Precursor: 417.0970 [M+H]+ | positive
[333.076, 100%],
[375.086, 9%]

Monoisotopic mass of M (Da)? 416.0896
Possible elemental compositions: C12H23ClF2O11 (+0.1 ppm), C24H16O7 (+0.3 ppm), C16H24Cl2F2N2O2S (-1.5 ppm), C15H15F3N6O3S (+4.5 ppm); 137 CHNOPSFCl formulas within 5 ppm
Write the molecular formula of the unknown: C24H16O7
Assigned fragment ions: 375.086 C22H15O6+; 333.076 C20H13O5+
What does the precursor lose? C2H2O (ketene) to 375.086
Structural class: 1-benzopyrans
Name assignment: Fluorescein diacetate
Suggested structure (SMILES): CC(=O)Oc1ccc2c(c1)Oc1cc(OC(C)=O)ccc1C21OC(=O)c2ccccc21
Instrument: Orbitrap ID-X
Energy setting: NCE 30
